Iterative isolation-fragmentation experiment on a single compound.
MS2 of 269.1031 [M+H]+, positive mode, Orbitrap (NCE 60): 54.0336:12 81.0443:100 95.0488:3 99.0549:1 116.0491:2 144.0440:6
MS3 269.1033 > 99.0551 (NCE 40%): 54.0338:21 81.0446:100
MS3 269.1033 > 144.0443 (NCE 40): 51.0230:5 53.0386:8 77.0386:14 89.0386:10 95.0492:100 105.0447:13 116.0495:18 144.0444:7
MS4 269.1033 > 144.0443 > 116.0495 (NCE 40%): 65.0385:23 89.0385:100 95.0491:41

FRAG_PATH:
C14H13N4O2+ -(C10H6N2O)-> C4H7N2O+
C14H13N4O2+ -(C5H7N3O)-> C9H6NO+ -(CO)-> C8H6N+
Formula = C14H12N4O2
Smiles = O=C(NCc1cnc[nH]1)c1cc(-c2ccccc2)no1
